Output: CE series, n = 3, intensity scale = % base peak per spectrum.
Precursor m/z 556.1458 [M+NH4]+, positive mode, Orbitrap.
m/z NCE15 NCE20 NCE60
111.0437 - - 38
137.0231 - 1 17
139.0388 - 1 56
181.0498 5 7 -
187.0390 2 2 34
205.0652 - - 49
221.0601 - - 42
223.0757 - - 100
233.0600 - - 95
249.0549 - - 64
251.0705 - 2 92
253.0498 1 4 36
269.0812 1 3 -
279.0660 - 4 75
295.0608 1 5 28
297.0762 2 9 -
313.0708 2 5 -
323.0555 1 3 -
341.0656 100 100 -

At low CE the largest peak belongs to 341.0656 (C18H13O7+); by high CE, 223.0757 (C15H11O2+) is largest.
Assigned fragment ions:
341.0656 C18H13O7+; 295.0608 C17H11O5+; 279.0660 C17H11O4+; 253.0498 C15H9O4+; 251.0705 C16H11O3+; 249.0549 C16H9O3+; 233.0600 C16H9O2+; 223.0757 C15H11O2+
MolecularFormula:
C27H22O12
Which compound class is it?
Phenylpropanoids and polyketides > 2-arylbenzofuran flavonoids
What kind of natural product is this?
Shikimates and Phenylpropanoids / Lignans
Enter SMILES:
O=C(C=Cc1ccc(O)c2c1C(C(=O)O)C(c1ccc(O)c(O)c1)O2)OC(Cc1ccc(O)c(O)c1)C(=O)O
Identified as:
Lithospermic acid
Which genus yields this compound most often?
Salvia
